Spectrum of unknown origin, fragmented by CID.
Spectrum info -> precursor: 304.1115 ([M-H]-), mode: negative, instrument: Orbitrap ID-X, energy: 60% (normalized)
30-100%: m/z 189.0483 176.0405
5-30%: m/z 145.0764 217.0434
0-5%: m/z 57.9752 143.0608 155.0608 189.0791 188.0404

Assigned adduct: [M-H]-. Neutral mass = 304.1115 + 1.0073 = 305.1188 Da.
Candidate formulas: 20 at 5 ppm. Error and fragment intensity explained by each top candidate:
C8H22ClFN5O2P +1.3 ppm, 95%
C8H16FN9OS +1.7 ppm, 100%
C15H19N3O2S -3.3 ppm, 100%
Fragment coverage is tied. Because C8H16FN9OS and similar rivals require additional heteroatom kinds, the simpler C15H19N3O2S is chosen (-3.3 ppm; RDBE 8).
Fragment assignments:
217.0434 C11H9N2OS-, loss of morpholine (C4H9NO)
189.0483 C10H9N2S-, loss of C5H9NO2
176.0405 C9H8N2S-, loss of C6H10NO2
145.0764 C9H9N2-, loss of C6H9NO2S
57.9752 CNS-, loss of C14H18N2O2
The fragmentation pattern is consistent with Cc1ccc2[nH]c(SCC(=O)N3CCOCC3)nc2c1C, formula C15H19N3O2S.
